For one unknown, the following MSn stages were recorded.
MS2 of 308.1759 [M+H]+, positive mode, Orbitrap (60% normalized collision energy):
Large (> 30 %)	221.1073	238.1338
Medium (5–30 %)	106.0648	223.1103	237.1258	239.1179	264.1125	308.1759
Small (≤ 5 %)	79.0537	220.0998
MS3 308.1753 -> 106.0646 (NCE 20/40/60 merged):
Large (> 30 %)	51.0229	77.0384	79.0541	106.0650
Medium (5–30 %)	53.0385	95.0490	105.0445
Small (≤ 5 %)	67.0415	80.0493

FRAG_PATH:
C19H22N3O+ -(C12H14N2O)-> C7H8N+
Molecular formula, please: C19H21N3O. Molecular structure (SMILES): CCCC(=O)Nc1cc(-c2nc3ccc(C)cc3[nH]2)ccc1C. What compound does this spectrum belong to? N-[2-METHYL-5-(6-METHYL-1H-1,3-BENZODIAZOL-2-YL)PHENYL]BUTANAMIDE.
